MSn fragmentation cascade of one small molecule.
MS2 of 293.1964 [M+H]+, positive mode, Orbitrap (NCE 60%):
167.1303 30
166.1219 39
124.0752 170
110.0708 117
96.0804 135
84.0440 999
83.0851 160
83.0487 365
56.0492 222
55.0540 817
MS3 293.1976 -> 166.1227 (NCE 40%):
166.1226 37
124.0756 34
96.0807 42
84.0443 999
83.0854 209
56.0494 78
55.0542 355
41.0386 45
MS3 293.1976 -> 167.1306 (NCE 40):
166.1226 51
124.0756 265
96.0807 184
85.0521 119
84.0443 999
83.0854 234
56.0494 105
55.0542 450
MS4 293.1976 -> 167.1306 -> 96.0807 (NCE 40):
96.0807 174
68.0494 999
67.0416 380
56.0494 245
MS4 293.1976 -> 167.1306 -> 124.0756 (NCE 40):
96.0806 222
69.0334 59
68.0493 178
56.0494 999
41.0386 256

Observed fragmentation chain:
C15H25N4O2+ -(C5H9N3O)-> C10H16NO+
C15H25N4O2+ -(C5H8N3O)-> C10H17NO+ -(C4H7O)-> C6H10N+
C15H25N4O2+ -(C5H8N3O)-> C10H17NO+ -(C3H7)-> C7H10NO+
Molecular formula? C15H24N4O2
Propose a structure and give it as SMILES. O=C1C(n2cc(CCCO)nn2)CCN1C1CCCCC1
